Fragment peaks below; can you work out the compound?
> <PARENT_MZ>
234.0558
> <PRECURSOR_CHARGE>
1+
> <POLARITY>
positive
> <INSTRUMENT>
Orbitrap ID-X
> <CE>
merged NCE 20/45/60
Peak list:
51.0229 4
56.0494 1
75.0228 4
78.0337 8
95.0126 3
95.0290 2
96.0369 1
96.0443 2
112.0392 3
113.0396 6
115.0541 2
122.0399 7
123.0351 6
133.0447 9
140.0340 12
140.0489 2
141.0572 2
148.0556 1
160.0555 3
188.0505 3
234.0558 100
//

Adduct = [M+H]+
Neutral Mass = 233.0488
Precursor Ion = C12H9FNO3+
Fragments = 188.0505 C11H7FNO+, 160.0555 C10H7FN+, 140.0340 C6H6NO3+, 78.0337 C5H4N+, 75.0228 C6H3+
Neutral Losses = CH2O2 (formic acid (or H2O + CO)) to 188.0505
Formula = C12H8FNO3
Rdbe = 9
Groups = carboxylic acid; benzene ring; pyridine; aryl fluoride
Smiles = O=C(O)c1ccc(=O)n(-c2ccc(F)cc2)c1
